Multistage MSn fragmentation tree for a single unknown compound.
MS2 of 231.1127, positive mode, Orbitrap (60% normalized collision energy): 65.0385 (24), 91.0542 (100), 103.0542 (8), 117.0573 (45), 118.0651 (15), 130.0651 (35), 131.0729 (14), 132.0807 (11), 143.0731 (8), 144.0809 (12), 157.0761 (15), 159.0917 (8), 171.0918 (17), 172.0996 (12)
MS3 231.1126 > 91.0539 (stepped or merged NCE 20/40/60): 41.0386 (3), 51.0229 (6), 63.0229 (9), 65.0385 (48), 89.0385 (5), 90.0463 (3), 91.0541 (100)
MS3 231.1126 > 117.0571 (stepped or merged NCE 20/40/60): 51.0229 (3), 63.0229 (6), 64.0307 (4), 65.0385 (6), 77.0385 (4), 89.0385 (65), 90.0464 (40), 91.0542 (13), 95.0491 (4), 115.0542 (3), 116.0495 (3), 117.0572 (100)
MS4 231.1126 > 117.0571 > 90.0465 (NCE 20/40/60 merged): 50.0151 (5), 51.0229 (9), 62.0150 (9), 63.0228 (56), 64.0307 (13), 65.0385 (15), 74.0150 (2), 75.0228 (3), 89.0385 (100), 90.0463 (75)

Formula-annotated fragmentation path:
C13H15N2O2+ -(C6H8N2O2)-> C7H7+
Adduct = [M+H]+
Formula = C13H14N2O2
Smiles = CCc1c(C(=O)O)cnn1-c1ccccc1C
